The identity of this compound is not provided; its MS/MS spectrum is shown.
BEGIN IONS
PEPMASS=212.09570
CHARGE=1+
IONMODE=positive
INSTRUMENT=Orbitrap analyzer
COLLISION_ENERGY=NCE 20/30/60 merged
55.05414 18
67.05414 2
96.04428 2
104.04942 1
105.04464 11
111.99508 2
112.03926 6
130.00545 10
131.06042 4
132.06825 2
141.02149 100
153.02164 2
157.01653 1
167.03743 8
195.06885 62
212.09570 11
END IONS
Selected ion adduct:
[M+H]+
Chemical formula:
C10H14ClN3
Functional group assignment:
primary amine; aniline nitrogen; pyridine; piperidine; aryl chloride
Best-matching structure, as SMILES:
NC1CCN(c2cccc(Cl)n2)CC1
